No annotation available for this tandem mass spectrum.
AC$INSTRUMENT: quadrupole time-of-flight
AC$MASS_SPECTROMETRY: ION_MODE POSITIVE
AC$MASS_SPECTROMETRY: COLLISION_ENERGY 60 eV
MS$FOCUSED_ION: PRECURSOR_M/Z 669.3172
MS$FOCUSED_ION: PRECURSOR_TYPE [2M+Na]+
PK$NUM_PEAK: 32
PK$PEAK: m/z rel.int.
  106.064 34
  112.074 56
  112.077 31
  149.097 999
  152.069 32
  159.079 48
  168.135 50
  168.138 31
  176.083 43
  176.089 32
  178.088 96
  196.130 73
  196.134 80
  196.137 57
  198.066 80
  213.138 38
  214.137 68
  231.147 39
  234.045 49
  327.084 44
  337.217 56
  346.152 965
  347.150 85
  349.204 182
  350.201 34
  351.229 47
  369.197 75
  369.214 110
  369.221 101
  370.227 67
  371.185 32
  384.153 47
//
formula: C19H21N3O2
groups: amide; methoxy; benzene ring; pyrazole
smiles: COc1ccc(C(C)NC(=O)Cn2cc3ccccc3n2)cc1C
